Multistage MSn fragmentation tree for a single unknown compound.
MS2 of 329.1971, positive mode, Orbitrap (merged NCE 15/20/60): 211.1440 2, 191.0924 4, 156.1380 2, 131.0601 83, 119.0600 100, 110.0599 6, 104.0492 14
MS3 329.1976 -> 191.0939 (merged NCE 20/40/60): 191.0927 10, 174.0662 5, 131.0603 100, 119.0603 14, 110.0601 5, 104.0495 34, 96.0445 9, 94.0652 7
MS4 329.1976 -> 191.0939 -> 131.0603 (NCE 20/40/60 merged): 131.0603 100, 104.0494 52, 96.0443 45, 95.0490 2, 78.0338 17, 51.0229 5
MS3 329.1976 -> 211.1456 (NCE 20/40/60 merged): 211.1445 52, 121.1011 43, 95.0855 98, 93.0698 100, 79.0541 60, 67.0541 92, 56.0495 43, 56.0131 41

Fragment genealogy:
C18H25N4O2+ -(C9H14O)-> C9H11N4O+ -(CH4N2O)-> C8H7N2+
C18H25N4O2+ -(C7H6N2)-> C11H19N2O2+
- What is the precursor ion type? [M+H]+
- Anyone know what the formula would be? C18H24N4O2
- Molecular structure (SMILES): C12(CCCC1)CC(NC(=O)NCc1cnn3ccccc13)CCO2
